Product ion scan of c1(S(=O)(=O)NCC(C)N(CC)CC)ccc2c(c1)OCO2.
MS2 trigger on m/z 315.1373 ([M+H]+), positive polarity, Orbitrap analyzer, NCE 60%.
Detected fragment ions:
44.049	28	C2H6N+
56.049	30	C3H6N+
58.065	208	C3H8N+
65.038	245	C5H5+
68.997	25
72.080	50	C4H10N+
74.096	154	C4H12N+
86.096	342	C5H12N+
100.112	110	C6H14N+
109.028	112	C6H5O2+
114.127	641	C7H16N+
121.028	999	C7H5O2+
137.023	441
139.039	199
149.034	374
184.990	193	C7H5O4S+
